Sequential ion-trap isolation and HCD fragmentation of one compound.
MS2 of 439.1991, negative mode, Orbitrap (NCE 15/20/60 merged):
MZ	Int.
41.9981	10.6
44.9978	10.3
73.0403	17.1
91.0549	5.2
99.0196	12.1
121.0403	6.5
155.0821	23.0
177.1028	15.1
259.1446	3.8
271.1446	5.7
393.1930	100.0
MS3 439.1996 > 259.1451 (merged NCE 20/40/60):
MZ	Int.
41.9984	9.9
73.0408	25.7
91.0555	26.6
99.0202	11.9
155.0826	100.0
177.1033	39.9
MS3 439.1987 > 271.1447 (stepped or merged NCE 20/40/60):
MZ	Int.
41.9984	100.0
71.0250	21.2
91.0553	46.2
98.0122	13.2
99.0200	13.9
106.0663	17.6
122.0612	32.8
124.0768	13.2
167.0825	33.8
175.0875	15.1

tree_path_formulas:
C23H27N4O5- -(C8H8N2O3)-> C15H19N2O2-
C23H27N4O5- -(C7H8N2O3)-> C16H19N2O2-
Adduct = [M+HCOO]-
Formula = C22H26N4O3
Name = N-(2-phenylethyl)-2-{[1-(pyridine-4-carbonyl)piperidin-3-yl]formamido}acetamide
Smiles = N1(C(=O)c2ccncc2)CCCC(C(=O)NCC(=O)NCCc2ccccc2)C1
